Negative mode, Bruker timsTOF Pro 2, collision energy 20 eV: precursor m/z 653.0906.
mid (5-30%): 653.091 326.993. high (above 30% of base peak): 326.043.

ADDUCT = [2M-H]-
FORMULA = C10H12F3N3O4S
FRAGMENTS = 326.043 C10H11F3N3O4S-
